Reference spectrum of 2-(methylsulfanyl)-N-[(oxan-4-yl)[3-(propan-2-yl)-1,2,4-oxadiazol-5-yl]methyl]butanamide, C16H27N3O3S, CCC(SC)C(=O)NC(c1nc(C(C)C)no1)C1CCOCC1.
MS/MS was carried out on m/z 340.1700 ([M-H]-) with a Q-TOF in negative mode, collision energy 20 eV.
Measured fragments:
132.0499 6
137.0358 2
155.0824 17
182.0698 100
210.1131 3
271.1127 6
294.1815 3
340.1707 34
Collision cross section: 183.2
